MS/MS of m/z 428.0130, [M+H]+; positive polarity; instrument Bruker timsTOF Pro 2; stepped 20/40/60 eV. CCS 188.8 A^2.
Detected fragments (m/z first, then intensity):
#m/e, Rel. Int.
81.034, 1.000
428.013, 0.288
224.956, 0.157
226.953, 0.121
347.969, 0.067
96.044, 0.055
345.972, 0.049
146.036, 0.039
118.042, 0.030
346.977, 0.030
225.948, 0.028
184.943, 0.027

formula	C20H14BrNO5
smiles	c1coc(CN(Cc2ccco2)C(=O)c2cc(=O)c3cc(Br)ccc3o2)c1
